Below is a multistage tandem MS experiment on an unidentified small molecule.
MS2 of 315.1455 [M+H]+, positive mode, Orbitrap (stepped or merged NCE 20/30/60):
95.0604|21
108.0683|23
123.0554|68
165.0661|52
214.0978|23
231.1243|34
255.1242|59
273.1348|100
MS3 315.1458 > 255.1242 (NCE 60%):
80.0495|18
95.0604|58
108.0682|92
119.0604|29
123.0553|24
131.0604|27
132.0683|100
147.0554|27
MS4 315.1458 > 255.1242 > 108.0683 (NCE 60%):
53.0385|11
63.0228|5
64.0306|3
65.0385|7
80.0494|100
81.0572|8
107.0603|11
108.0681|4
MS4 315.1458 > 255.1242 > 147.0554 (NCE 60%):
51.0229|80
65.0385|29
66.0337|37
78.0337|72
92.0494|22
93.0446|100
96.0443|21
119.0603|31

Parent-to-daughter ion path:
C16H19N4O3+ -(C2H4O2)-> C14H15N4O+ -(C8H7N2O)-> C6H8N2+
C16H19N4O3+ -(C2H4O2)-> C14H15N4O+ -(C6H8N2)-> C8H7N2O+
formula	C16H18N4O3
smiles	Nc1cc(Oc2ccc(NC(C)=O)c(N)c2)ccc1NC(C)=O
